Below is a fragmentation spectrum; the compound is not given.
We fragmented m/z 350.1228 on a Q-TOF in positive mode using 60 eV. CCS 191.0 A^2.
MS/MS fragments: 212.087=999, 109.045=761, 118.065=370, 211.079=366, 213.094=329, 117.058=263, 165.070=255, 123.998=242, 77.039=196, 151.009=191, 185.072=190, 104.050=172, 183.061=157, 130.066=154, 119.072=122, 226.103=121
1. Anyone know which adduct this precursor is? [M+H]+
2. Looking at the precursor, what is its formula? C18H21FNO3S+
3. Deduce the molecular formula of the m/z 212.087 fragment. C14H11FN+
4. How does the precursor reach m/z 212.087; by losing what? C4H10O3S
5. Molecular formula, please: C18H20FNO3S
6. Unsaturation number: 9
7. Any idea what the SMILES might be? c1cc(N2CCOC(c3cccc(F)c3)C2)ccc1S(=O)(=O)CC
